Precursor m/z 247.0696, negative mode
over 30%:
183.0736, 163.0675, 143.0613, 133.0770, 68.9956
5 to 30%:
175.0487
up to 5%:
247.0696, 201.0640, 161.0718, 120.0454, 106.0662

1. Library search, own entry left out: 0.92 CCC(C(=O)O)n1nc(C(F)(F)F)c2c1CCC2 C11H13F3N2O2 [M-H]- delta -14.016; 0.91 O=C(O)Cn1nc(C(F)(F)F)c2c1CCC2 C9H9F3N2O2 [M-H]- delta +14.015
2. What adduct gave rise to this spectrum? [M-H]-
3. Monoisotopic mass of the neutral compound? 248.0773
4. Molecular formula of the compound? C10H11F3N2O2
5. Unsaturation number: 5
6. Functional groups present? carboxylic acid; pyrazole; trifluoromethyl
7. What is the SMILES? CC(C(=O)O)n1nc(C(F)(F)F)c2c1CCC2
8. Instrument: Orbitrap ID-X
9. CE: NCE 30
